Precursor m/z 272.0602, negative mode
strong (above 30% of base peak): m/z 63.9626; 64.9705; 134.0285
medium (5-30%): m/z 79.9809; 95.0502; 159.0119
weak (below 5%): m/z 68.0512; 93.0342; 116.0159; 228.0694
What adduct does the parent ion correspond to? [M-H]-. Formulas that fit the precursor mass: C11H15NO5S (+1.4 ppm), C12H11N5OS (-3.5 ppm), C6H16ClN5O3S (+4.5 ppm), C7H8F5N5O (+9.4 ppm); 31 CHNOPSFCl formulas within 10 ppm. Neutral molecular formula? C11H15NO5S. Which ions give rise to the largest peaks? 159.0119 C6H7O3S-, 134.0285 C4H8NO2S-, 95.0502 C6H7O-, 64.9705 HO2S-, 63.9626 O2S-. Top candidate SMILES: Cc1cc(S(=O)(=O)N2CCC(C(=O)O)C2)c(C)o1. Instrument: Bruker timsTOF Pro 2. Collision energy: 40 eV. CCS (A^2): 158.2.
